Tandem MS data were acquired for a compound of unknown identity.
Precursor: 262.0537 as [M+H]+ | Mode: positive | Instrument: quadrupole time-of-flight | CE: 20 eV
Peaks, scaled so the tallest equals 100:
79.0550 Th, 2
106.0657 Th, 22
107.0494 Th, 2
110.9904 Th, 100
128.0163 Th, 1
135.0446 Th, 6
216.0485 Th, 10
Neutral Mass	261.0460
Precursor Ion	C13H12NO3S+
Fragments	216.0485 C12H10NOS+, 135.0446 C8H7O2+, 110.9904 C5H3OS+, 106.0657 C7H8N+
Neutral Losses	CH2O2 (formic acid (or H2O + CO)) to 216.0485
Formula	C13H11NO3S
Rdbe	9
Groups	carboxylic acid; amide; benzene ring; thiophene
Name	(2S)-2-phenyl-2-[(thiophen-2-yl)formamido]acetic acid
Smiles	O=C(NC(C(=O)O)c1ccccc1)c1cccs1
